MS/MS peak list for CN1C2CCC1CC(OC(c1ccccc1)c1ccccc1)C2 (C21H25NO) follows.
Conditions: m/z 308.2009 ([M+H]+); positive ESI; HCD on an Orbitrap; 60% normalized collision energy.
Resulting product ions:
[(86.0600 3),(98.0964 5) = C6H12N+,(140.1070 4) = C8H14NO+,(142.1227 10) = C8H16NO+,(152.0621 11),(165.0700 13) = C13H9+,(166.0779 5) = C13H10+,(167.0857 100) = C13H11+]
